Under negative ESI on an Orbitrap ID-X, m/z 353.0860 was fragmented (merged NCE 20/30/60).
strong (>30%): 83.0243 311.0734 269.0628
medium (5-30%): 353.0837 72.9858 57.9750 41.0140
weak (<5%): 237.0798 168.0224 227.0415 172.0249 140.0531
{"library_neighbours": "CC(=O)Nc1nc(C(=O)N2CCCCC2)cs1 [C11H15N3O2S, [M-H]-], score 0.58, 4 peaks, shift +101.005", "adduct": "[M-H]-", "neutral_mass": "354.0933", "formula": "C13H18N6O2S2", "precursor_ion": "C13H17N6O2S2-", "smiles": "CC(=O)Nc1nnc(CCCCCc2nnc(NC(C)=O)s2)s1"}
